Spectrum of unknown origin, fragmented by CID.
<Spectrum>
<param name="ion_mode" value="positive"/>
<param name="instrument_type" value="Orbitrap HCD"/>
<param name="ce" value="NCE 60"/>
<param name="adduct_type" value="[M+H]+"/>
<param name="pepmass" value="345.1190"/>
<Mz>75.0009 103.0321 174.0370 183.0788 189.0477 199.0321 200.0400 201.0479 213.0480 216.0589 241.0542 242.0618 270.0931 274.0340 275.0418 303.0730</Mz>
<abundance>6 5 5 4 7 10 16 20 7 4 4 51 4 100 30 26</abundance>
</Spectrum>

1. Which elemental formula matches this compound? C17H20N4S2
2. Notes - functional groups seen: aniline nitrogen; thioether; benzene ring; thiophene
3. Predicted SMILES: CCn1c(SC(C)C)nnc1-c1cc(-c2ccccc2)sc1N
